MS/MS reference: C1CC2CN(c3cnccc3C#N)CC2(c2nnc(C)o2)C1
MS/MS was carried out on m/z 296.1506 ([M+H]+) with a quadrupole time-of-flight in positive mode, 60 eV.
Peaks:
abundant, 30-100%: m/z 78.0347, 79.0543, 81.0703, 104.0372, 105.0452, 132.0562, 157.0770, 185.1081
less abundant, 5-30%: m/z 77.0387, 79.0420, 91.0547, 103.0296, 119.0608, 146.0718, 195.0925
CCS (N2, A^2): 174.2
